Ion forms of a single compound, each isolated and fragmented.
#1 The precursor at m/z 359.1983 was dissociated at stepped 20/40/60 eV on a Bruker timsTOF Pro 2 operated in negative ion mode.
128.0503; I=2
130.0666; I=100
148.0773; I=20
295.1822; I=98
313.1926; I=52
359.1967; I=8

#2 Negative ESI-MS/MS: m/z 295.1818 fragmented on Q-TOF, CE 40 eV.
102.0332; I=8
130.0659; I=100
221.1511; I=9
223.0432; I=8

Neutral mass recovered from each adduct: 314.2001 from 359.1983 as [M+HCOO]-, 314.1996 from 295.1818 as [M-H-H2O]-.
- What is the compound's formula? C19H26N2O2
- Interpreted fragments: from the [M+HCOO]- precursor, 313.1926 C19H25N2O2-, 295.1822 C19H23N2O-, 148.0773 C9H10NO-, 130.0666 C9H8N-
- Report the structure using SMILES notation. O=C(NCCC1=CCCCCC1)NC1c2ccccc2CC1O
- Name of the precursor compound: 1-[2-(cyclohept-1-en-1-yl)ethyl]-3-[(1R,2S)-2-hydroxy-2,3-dihydro-1H-inden-1-yl]urea
